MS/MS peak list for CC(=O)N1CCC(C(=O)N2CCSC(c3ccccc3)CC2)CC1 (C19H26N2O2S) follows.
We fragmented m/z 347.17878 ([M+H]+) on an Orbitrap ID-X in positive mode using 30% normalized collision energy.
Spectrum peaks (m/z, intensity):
(84.08068, 2) C5H10N+;(90.03716, 3) C3H8NS+;(112.07564, 40) C6H10NO+;(117.06983, 100) C9H9+;(126.09128, 7) C7H12NO+;(154.08620, 23) C8H12NO2+;(243.11641, 13) C11H19N2O2S+;(347.17893, 7) C19H27N2O2S+
